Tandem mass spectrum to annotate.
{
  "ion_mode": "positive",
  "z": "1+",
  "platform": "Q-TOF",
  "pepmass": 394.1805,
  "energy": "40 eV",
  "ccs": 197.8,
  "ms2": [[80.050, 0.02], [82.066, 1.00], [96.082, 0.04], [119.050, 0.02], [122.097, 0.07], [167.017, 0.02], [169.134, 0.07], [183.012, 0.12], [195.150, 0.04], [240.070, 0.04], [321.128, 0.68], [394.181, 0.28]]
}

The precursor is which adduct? [M+H]+. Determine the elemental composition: C19H27N3O4S. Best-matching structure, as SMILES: CN(C)C(=O)CN1C2CCC1CC(NS(=O)(=O)c1cccc3c1OCC3)C2.
